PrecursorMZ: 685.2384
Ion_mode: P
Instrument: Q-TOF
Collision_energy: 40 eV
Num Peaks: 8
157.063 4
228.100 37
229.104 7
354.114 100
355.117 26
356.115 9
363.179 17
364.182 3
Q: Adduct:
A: [2M+Na]+
Q: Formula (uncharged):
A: C18H21NO3S
Q: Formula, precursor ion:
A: C36H42N2NaO6S2+
Q: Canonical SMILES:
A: Cc1cccc(OC(C)C(=O)NCCS(=O)c2ccccc2)c1
